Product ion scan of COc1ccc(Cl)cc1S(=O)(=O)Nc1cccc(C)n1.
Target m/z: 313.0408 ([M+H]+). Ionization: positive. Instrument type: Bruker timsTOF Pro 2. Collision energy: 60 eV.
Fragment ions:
strong, >30%:
80.050	81.057	108.069
medium, 5-30%:
111.000	75.023	77.039	91.042	125.987
weak, <5%:
74.015	182.086	94.042	97.992
Ion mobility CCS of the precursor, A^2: 165.4
